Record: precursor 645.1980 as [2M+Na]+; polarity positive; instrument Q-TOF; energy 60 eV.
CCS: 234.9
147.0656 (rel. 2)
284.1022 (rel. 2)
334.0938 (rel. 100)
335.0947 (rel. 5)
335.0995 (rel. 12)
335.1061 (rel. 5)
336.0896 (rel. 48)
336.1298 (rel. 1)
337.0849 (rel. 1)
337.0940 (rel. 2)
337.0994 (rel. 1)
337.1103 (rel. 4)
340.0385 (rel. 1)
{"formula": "C14H18ClN3O3"}
